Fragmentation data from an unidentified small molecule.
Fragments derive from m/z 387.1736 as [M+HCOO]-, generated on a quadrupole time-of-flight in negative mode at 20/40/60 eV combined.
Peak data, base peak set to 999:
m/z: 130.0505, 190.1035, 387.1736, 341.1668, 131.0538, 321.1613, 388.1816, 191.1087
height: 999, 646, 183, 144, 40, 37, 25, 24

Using [M+HCOO]-, the arithmetic 387.1736 - 44.9982 gives 342.1754 Da for M.
Accurate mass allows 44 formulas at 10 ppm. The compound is C17H24F2N2O3 (-0.3 ppm, 6 rings plus double bonds).
Fragment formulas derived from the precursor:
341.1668 C17H23F2N2O3-, loss of formic acid from the adduct (CH2O2)
321.1613 C17H22FN2O3-, loss of CH3FO2
190.1035 C12H13FN-, loss of C6H12FNO5
130.0505 C5H8NO3-, loss of C13H17F2NO2
Output: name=1-{[1-(2,4-difluorophenyl)cyclopentyl]methyl}-3-[(2R)-2-hydroxy-3-methoxypropyl]urea; formula=C17H24F2N2O3; smiles=COCC(O)CNC(=O)NCC1(c2ccc(F)cc2F)CCCC1
